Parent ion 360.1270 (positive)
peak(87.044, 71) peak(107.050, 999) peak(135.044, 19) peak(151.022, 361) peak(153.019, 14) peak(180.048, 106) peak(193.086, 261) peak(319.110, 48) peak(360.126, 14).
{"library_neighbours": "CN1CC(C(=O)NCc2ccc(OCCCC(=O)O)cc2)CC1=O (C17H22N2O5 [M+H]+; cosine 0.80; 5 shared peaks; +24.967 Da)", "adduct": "[M+H]+", "candidate_formulas": "C14H24F3NO2S2 (-0.9 ppm), C19H21NO4S (+1.7 ppm), C9H22FN7O3S2 (-3.4 ppm), C16H25NO4S2 (-7.7 ppm); 84 CHNOPSFCl formulas within 10 ppm", "formula": "C19H21NO4S", "fragments": "193.086 C11H13O3+, 180.048 C9H10NOS+, 151.022 C8H7OS+, 107.050 C7H7O+, 87.044 C4H7O2+", "name": "4-{4-[({4H,5H,6H-cyclopenta[b]thiophen-2-yl}formamido)methyl]phenoxy}butanoic acid", "smiles": "O=C(O)CCCOc1ccc(CNC(=O)c2cc3c(s2)CCC3)cc1", "instrument": "Bruker timsTOF Pro 2", "collision_energy": "20 eV", "ccs": "187.8"}
